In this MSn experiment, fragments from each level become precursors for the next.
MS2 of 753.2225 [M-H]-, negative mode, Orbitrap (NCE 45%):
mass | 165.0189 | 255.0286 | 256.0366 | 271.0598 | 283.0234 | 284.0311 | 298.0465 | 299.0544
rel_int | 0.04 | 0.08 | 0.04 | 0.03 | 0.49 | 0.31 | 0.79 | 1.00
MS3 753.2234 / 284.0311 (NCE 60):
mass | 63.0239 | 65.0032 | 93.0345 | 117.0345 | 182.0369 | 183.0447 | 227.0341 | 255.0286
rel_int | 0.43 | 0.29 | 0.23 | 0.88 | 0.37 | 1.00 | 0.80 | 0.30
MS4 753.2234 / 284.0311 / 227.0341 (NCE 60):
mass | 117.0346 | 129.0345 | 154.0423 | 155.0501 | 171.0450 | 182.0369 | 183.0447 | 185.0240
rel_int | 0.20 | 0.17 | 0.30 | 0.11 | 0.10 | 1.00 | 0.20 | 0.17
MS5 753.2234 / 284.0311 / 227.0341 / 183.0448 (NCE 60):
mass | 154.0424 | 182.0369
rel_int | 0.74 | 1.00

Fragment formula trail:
C34H41O19-, minus C19H33O13 gives C15H8O6-
formula: C34H42O19
np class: Shikimates and Phenylpropanoids; Flavonoids
smiles: COc1cc(O)c2c(=O)c(OC3OC(COC4OC(C)C(O)C(OC5OC(C)C(O)C(O)C5O)C4O)C(O)C(O)C3O)c(-c3ccc(O)cc3)oc2c1
name: Catharticin
